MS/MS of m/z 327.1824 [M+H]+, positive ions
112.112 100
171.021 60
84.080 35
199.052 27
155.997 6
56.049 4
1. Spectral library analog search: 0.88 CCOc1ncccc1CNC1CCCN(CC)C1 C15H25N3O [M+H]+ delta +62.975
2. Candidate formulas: C12H28Cl2N6 (-0.4 ppm), C15H23FN4O3 (-0.9 ppm), C17H27ClN2O2 (-3.0 ppm); 16 CHNOPSFCl formulas within 5 ppm
3. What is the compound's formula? C17H27ClN2O2
4. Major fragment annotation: 199.052 C10H12ClO2+; 171.021 C8H8ClO2+; 155.997 C7H5ClO2+; 112.112 C7H14N+; 84.080 C5H10N+; 56.049 C3H6N+
5. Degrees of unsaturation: 5
6. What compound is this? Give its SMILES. CCOc1cc(CNCC2CCCN2CC)cc(Cl)c1OC
7. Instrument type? Orbitrap ID-X
8. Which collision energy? NCE 60
